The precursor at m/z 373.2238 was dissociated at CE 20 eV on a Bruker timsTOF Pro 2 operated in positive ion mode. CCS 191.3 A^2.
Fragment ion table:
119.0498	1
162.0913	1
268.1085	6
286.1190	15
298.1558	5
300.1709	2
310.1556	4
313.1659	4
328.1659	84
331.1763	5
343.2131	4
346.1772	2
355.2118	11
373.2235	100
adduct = [M+H]+
neutral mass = 372.2161
precursor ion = C20H29N4O3+
fragments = 355.2118 C20H27N4O2+, 331.1763 C17H23N4O3+, 328.1659 C18H22N3O3+, 286.1190 C15H16N3O3+, 268.1085 C15H14N3O2+
neutral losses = H2O (water) to 355.2118, C3H6 (propene) to 331.1763, C2H7N (dimethylamine or ethylamine) to 328.1659
formula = C20H28N4O3
rdbe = 9
groups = amide; benzene ring
smiles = CC1CCOC1c1nn(Cc2cccc(C(=O)N(C)C)c2)c(=O)n1C(C)C
